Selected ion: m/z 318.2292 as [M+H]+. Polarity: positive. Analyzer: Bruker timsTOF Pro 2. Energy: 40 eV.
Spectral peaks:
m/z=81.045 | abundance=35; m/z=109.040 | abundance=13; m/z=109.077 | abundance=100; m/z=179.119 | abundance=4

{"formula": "C17H27N5O", "smiles": "c1(C)cc(C(=O)N(C)Cc2cnn(CC)c2)nn1C(CC)CC"}
